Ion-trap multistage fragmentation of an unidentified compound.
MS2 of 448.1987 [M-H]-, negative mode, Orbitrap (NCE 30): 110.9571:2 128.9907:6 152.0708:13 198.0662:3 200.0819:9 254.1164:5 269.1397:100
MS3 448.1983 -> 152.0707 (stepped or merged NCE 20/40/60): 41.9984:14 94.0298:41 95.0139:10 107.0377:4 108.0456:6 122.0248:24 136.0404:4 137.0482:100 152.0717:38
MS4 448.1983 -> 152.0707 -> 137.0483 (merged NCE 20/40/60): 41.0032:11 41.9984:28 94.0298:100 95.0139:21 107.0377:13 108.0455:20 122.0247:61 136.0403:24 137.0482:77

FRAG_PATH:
C24H26N5O4- -(C16H16N4O2)-> C8H10NO2- -(CH3)-> C7H7NO2-
FORMULA	C24H27N5O4
SMILES	COc1ccc(-c2ccc(N3CCN(C(=O)Nc4cc(OC)cc(OC)c4)CC3)nn2)cc1
